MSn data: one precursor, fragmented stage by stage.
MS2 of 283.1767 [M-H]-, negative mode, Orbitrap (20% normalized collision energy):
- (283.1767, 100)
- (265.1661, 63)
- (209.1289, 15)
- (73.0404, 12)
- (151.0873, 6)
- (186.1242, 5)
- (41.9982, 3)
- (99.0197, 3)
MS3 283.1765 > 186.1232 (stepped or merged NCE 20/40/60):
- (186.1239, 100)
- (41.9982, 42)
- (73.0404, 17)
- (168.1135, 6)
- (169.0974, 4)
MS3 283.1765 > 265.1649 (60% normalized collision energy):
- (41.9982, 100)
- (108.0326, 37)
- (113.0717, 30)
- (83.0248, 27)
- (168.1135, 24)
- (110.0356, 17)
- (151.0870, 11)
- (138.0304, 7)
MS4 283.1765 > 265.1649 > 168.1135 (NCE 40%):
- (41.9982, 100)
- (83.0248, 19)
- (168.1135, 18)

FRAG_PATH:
C13H23N4O3- -(H2O)-> C13H21N4O2- -(C5H7NO)-> C8H14N3O-
{"formula": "C13H24N4O3", "class": "Carboxylic acids and derivatives / Amino acids, peptides, and analogues", "name": "Melanostatin", "smiles": "C(N)(=O)CNC(=O)C(CC(C)C)NC(=O)C1CCCN1"}
